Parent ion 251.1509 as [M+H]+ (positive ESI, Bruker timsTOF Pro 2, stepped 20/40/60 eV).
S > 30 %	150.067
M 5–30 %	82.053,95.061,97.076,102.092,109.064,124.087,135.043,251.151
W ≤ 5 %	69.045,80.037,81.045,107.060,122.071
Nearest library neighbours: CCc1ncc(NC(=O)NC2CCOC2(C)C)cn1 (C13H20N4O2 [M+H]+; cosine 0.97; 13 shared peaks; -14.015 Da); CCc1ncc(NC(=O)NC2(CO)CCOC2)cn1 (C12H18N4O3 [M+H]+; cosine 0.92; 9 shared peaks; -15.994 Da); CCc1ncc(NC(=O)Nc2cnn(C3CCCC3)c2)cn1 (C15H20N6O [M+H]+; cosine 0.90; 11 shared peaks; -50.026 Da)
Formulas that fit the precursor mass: C9H19FN4O3 (-2.0 ppm), C12H18N4O2 (+2.6 ppm), C12H26OS2 (+4.5 ppm), C7H19ClN8 (+6.0 ppm), C11H22O6 (+7.9 ppm); 7 CHNOPSFCl formulas within 10 ppm
Determine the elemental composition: C12H18N4O2
For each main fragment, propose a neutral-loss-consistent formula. 150.067 C7H8N3O+, 124.087 C6H10N3+, 102.092 C5H12NO+
Molecular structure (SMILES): CCc1ncc(NC(=O)NC2(CO)CCC2)cn1
